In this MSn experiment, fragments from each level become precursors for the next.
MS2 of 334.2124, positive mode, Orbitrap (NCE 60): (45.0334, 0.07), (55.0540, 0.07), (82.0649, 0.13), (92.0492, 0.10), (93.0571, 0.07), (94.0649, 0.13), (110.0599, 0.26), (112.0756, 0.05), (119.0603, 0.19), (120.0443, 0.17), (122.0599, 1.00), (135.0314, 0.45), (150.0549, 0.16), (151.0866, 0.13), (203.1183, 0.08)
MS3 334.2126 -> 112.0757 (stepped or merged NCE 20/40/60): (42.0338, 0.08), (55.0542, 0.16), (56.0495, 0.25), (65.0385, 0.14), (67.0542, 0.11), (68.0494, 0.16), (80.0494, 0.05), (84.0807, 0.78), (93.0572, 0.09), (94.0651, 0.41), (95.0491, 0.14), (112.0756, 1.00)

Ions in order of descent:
C18H28N3O3+ -(C12H18N2O2)-> C6H10NO+
adduct	[M+H]+
formula	C18H27N3O3
smiles	C(O)C1(NCC2CC2)CCN(C(C(=O)OC)c2cccnc2)CC1
